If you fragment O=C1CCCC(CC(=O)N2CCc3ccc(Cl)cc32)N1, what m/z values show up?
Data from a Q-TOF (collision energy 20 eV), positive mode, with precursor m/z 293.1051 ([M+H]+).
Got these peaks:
strong (>30%): 98.061 [C5H8NO+] 154.043 [C8H9ClN+] 196.053 [C10H11ClNO+] 293.106 [C15H18ClN2O2+]
medium (5-30%): 140.071 [C7H10NO2+]
CCS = 171.8
